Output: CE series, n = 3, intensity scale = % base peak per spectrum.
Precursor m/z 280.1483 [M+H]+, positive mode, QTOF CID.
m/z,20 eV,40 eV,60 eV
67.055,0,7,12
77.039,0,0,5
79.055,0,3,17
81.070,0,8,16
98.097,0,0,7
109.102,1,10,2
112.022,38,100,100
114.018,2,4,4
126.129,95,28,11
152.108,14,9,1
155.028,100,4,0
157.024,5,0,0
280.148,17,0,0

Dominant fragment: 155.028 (C6H7N2OS+) at low energy, 112.022 (C5H6NS+) at high energy.
Question: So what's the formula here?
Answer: C14H21N3OS
Question: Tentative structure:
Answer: CC(NC(=O)N1CCC2(CCC2)CC1)c1nccs1
